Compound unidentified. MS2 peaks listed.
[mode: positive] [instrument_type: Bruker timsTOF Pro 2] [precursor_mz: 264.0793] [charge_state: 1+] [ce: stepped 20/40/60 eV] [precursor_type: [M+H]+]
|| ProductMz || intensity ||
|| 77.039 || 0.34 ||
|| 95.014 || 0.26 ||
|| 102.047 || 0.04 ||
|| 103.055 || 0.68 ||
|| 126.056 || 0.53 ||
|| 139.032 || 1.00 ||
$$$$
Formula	C14H14ClNO2
Smiles	CC(c1ccc(Cl)cc1)N(C)C(=O)c1ccoc1
